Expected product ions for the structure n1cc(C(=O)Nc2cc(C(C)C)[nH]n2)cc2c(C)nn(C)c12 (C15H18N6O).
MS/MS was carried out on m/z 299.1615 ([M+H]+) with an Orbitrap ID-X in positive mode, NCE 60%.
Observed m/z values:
105.0443 : 10 "C6H5N2+" | 110.0346 : 12 "C4H4N3O+" | 119.0600 : 13 | 146.0707 : 27 "C8H8N3+" | 148.0865 : 13 "C8H10N3+" | 164.0813 : 24 | 174.0658 : 100 "C9H8N3O+" | 265.1198 : 13 "C14H13N6+" | 281.1506 : 10 "C15H17N6+"
